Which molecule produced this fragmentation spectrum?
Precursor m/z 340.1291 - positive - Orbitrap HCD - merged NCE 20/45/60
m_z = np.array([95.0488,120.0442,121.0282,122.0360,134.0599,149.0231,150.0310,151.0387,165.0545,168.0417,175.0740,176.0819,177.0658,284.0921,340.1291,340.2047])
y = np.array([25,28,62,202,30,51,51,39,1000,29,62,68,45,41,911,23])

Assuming [M+H]+, subtracting the adduct gives 340.1291 - 1.0073 = 339.1218 Da for the neutral.
Exam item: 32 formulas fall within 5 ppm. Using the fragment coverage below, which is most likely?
C18H17N3O4 -0.2 ppm, 100%
C13H18ClN7O2 +2.3 ppm, 98%
C15H18FN3O5 -3.6 ppm, 100%
Result: C18H17N3O4 (-0.2 ppm, RDBE 12). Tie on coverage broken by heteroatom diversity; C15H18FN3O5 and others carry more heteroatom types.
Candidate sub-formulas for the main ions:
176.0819 C9H10N3O+, loss of C9H8O3
175.0740 C9H9N3O+, loss of C9H9O3
165.0545 C9H9O3+, loss of C9H9N3O
151.0387 C8H7O3+, loss of C10H11N3O
150.0310 C8H6O3+, loss of C10H12N3O
149.0231 C8H5O3+, loss of C10H13N3O
121.0282 C7H5O2+, loss of C11H13N3O2
Pieces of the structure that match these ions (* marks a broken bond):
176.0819 *Nc1ccc(-c2nnc(C)o2)cc1
175.0740 *Nc1ccc(-c2nnc(C)o2)cc1
165.0545 *C(=O)c1cccc(OC)c1OC
The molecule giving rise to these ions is COc1cccc(C(=O)Nc2ccc(-c3nnc(C)o3)cc2)c1OC (C18H17N3O4).
